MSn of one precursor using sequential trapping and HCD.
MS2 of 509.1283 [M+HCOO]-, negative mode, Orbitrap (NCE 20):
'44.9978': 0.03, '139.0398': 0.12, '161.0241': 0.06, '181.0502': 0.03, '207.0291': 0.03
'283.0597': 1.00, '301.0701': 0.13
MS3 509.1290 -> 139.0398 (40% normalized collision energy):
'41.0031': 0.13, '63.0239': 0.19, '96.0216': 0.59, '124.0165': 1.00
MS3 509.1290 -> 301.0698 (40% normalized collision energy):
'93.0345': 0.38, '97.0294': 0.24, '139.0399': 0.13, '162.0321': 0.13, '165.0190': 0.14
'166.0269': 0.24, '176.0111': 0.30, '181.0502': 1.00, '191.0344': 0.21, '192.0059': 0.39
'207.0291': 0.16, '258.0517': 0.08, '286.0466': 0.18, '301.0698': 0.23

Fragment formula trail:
C23H25O13- -(C16H18O10)-> C7H7O3-
C23H25O13- -(C7H12O7)-> C16H13O6-
FORMULA: C22H24O11
SMILES: COc1cc(O)c2c(=O)cc(C3(O)C=CC(OC4OC(CO)C(O)C(O)C4O)C=C3)oc2c1
